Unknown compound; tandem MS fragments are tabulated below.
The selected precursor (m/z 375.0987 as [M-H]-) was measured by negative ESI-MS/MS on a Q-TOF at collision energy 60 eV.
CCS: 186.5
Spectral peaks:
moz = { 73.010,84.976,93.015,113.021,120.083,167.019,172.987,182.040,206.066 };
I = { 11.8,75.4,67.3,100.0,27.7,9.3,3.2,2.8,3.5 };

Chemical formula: C19H18F2N2O2S
Structure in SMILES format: Cc1ccc(NC(=O)C2CSCN2C(=O)c2cc(F)cc(F)c2)c(C)c1
